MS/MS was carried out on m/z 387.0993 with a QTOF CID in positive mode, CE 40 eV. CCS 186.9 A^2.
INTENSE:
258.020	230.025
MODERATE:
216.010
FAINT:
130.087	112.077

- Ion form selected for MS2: [M+H]+
- What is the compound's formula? C17H17F3N2O3S
- Which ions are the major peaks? 258.020 C11H7F3NOS+
- How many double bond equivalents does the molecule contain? 9
- Structure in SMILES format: CC1(C(=O)O)CCN(C(=O)CCc2nc3cc(C(F)(F)F)ccc3s2)C1
